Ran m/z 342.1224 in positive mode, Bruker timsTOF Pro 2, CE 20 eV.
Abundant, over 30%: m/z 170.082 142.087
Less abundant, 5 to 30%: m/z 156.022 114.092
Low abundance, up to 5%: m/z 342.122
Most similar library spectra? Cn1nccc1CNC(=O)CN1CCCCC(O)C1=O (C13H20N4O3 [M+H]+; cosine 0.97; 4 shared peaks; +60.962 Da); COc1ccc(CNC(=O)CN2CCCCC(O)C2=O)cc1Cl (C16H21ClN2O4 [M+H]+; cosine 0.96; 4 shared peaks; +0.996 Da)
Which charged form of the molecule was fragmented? [M+H]+
Top-ranked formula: C15H20ClN3O4
Enter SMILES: c1(CNC(=O)CN2CCCCC(O)C2=O)cnc(OC)c(Cl)c1
